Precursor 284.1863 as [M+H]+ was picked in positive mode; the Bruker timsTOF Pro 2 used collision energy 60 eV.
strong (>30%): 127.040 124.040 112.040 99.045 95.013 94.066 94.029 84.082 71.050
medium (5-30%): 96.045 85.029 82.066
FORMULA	C15H25NO4
NAME	methyl 2-[4-(2-methylpropoxy)piperidine-1-carbonyl]cyclopropane-1-carboxylate
SMILES	COC(=O)C1CC1C(=O)N1CCC(OCC(C)C)CC1
